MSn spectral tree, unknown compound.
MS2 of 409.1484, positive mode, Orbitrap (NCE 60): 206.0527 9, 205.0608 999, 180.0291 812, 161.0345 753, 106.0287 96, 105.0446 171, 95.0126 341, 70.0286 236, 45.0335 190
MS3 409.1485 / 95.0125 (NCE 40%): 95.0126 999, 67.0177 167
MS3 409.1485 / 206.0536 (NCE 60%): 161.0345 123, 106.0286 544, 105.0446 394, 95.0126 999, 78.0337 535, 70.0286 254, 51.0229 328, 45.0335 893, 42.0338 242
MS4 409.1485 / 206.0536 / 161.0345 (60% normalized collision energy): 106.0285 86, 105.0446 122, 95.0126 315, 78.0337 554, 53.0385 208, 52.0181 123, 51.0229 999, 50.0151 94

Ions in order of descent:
C19H20F3N4O3+, minus C12H13NO2 gives C7H7F3N3O+
1. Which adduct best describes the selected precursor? [M+H]+
2. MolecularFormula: C19H19F3N4O3
3. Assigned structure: O=C(c1cc(-c2ccco2)on1)N(CCn1ccc(C(F)(F)F)n1)C1CCCC1
